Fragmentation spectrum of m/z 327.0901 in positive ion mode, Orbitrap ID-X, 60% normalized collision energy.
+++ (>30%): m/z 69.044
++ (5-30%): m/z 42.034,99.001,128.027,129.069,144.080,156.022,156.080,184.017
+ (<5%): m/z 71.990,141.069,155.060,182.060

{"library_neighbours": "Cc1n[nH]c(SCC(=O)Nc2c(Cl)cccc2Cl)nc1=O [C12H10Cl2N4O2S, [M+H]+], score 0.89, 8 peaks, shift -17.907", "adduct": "[M+H]+", "formula": "C16H14N4O2S", "smiles": "Cc1n[nH]c(SCC(=O)Nc2ccc3ccccc3c2)nc1=O"}
